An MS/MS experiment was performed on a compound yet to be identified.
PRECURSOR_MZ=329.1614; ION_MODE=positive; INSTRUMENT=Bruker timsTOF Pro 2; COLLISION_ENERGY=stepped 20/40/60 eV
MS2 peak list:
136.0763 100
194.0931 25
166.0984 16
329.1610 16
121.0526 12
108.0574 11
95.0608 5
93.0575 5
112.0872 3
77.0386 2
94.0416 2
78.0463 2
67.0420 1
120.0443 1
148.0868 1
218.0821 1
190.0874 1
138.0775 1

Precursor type [M+H]+; M(neutral) = 329.1614 - 1.0073 = 328.1541 Da.
How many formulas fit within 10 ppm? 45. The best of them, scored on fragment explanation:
C10H20N10OS -0.3 ppm, 100%
C14H21FN4O4 -1.7 ppm, 100%
C17H20N4O3 +1.8 ppm, 100%
Equal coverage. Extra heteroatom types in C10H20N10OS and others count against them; C17H20N4O3 stands (+1.8 ppm, RDBE 10).
The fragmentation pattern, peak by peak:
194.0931 C9H12N3O2+, loss of C8H9NO
166.0984 C8H12N3O+, loss of C9H9NO2
136.0763 C8H10NO+, loss of C9H11N3O2
108.0574 C5H6N3+, loss of C12H15NO3
95.0608 C5H7N2+, loss of C12H14N2O3
Pretty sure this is COc1ccc(N2CC(C(=O)Nc3c(C)n[nH]c3C)CC2=O)cc1 - formula checks out as C17H20N4O3.
